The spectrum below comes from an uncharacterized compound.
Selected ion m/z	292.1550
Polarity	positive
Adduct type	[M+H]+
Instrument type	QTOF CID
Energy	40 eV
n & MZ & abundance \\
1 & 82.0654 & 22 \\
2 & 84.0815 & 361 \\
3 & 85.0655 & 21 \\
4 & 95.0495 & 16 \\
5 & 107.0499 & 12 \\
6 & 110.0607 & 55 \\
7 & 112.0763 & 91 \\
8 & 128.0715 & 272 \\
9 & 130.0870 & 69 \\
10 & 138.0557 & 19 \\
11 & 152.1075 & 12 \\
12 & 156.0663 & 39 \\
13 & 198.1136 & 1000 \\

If [M+H]+ is correct, the neutral compound is 292.1550 - 1.0073 = 291.1477 Da.
Exam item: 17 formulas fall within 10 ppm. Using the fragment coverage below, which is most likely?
C16H21NO4 +2.3 ppm, 100%
C10H22N5O3P +5.8 ppm, 100%
C9H18FN7O3 +7.6 ppm, 100%
Rather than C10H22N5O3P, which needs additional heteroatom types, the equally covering C16H21NO4 is selected (+2.3 ppm, RDBE 7).
Formulas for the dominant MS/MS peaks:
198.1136 C10H16NO3+, loss of C6H6O
156.0663 C7H10NO3+, loss of C9H12O
130.0870 C6H12NO2+, loss of C10H10O2
128.0715 C6H10NO2+, loss of C10H12O2
112.0763 C6H10NO+, loss of C10H12O3
110.0607 C6H8NO+, loss of C10H14O3
84.0815 C5H10N+, loss of C11H12O4
Putative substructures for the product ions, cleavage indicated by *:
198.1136 *CCCC(=O)N1CCC(C)(C(=O)O)C1
156.0663 *C(=O)N1CCC(C)(C(=O)O)C1
130.0870 *N1CCC(C)(C(=O)O)C1
128.0715 *N1CCC(C)(C(=O)O)C1
Confirmed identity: 3-methyl-1-(4-phenoxybutanoyl)pyrrolidine-3-carboxylic acid, C16H21NO4, CC1(C(=O)O)CCN(C(=O)CCCOc2ccccc2)C1
FYI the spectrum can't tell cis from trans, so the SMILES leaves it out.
